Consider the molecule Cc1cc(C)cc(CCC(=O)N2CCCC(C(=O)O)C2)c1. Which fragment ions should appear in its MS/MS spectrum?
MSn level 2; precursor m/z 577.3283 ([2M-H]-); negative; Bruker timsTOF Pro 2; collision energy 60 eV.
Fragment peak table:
**TALL [30-100%]** 128.0724 [C6H10NO2-]; 176.1083 [C11H14NO-]; 244.1710 [C16H22NO-]; 288.1623 [C17H22NO3-]
Collision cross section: 240.3
